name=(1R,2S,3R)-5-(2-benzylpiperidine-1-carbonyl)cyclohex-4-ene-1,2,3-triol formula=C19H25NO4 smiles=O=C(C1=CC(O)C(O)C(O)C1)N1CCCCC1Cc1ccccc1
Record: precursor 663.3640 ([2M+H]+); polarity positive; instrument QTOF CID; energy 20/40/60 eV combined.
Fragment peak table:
139.0401 | 2 / 174.1283 | 4 / 176.1432 | 4 / 202.1232 | 2 / 296.1654 | 3 / 314.1749 | 24 / 332.1857 | 100
